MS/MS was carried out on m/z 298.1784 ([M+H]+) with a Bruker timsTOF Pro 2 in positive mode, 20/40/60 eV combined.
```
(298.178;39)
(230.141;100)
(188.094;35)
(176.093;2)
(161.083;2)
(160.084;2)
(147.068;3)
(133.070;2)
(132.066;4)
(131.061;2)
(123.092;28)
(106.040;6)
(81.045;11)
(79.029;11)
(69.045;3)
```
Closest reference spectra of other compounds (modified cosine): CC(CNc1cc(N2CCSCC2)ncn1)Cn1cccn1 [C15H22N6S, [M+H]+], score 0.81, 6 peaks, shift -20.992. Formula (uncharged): C15H19N7. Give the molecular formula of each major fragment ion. 230.141 C12H16N5+, 188.094 C9H10N5+, 147.068 C7H7N4+, 123.092 C7H11N2+, 106.040 C5H4N3+, 81.045 C4H5N2+, 79.029 C4H3N2+. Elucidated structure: Cc1ccn(-c2ccc(NCC(C)Cn3cccn3)nn2)n1.
